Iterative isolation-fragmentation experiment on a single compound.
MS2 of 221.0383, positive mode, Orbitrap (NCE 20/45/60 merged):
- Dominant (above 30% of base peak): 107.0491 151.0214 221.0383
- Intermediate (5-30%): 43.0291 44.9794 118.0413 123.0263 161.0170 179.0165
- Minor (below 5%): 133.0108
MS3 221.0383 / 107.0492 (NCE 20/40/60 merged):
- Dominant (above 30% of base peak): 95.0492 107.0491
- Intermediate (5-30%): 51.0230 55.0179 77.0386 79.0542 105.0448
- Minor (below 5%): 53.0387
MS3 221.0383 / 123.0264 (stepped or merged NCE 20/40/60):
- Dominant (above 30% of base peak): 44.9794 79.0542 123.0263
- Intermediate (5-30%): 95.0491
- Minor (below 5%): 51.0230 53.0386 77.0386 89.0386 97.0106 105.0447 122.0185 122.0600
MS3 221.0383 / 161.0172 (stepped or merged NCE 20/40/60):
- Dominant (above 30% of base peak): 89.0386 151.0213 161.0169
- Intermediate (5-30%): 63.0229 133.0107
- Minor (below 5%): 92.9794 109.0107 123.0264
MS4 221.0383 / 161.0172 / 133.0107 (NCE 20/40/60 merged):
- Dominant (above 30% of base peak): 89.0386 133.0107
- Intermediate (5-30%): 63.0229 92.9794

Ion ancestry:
C10H9N2O2S+, minus C3H2N2O2 gives C7H7S+
C10H9N2O2S+, minus C2H4O2 gives C8H5N2S+, minus N2 gives C8H5S+
- Which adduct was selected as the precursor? [M+H]+
- Formula: C10H8N2O2S
- Compound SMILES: c1cc(C=C2SC(N)=NC2=O)ccc1O
